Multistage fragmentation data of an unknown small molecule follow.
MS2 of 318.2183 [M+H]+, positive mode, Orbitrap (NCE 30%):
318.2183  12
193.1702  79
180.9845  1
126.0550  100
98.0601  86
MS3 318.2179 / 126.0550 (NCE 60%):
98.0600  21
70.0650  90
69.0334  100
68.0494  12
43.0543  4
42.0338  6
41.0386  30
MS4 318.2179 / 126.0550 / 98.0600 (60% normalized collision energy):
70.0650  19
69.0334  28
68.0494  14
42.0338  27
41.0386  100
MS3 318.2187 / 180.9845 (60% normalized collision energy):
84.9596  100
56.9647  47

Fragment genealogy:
C18H28N3O2+, minus C12H20N2 gives C6H8NO2+, minus CO gives C5H8NO+
Give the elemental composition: C18H27N3O2
SMILES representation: O=C1CCCN1CC(=O)N1N=C2CCCCC2C12CCCCC2
